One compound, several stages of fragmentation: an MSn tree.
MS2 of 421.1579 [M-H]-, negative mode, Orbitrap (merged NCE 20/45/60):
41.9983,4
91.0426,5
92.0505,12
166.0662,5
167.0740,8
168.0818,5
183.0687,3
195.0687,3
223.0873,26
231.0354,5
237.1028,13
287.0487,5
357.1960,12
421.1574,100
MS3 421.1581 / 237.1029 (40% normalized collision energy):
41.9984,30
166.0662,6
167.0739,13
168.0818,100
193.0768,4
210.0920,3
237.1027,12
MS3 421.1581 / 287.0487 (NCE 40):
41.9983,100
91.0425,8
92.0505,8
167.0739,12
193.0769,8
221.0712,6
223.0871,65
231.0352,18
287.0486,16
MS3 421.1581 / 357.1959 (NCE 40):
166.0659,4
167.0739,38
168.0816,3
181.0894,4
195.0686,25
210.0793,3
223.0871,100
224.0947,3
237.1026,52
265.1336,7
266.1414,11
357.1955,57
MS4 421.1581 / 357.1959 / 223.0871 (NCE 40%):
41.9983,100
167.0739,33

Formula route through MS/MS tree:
C24H25N2O3S-, minus C10H14 gives C14H11N2O3S-
1. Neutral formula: C24H26N2O3S
2. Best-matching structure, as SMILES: C(=O)(c1ccc(S(=O)(=O)Nc2ccccc2)cc1)N(CCCC)Cc1ccccc1
